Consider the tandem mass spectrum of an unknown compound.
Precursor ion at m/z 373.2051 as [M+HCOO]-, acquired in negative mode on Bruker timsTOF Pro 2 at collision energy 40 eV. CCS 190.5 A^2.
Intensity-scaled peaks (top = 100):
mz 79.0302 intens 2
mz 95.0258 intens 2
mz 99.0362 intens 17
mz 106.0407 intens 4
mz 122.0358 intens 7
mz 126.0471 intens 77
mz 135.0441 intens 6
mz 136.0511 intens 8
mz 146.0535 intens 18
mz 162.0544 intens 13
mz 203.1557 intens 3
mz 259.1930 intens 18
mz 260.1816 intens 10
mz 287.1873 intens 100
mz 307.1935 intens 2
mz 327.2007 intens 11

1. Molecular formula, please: C16H26F2N4O
2. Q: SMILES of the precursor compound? CC1CCC(C)(CNC(=O)Nc2cnn(C)c2C(F)F)C1(C)C
3. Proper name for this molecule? 1-[5-(difluoromethyl)-1-methyl-1H-pyrazol-4-yl]-3-{[(1R,3S)-1,2,2,3-tetramethylcyclopentyl]methyl}urea
